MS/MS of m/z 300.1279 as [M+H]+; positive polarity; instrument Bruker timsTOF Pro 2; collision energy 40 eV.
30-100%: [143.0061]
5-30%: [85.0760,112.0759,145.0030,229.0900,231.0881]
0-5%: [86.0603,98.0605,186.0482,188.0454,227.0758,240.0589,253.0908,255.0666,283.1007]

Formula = C14H19ClFN3O
Smiles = NCCC(=O)N1CCN(Cc2c(F)cccc2Cl)CC1
Name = 3-amino-1-{4-[(2-chloro-6-fluorophenyl)methyl]piperazin-1-yl}propan-1-one
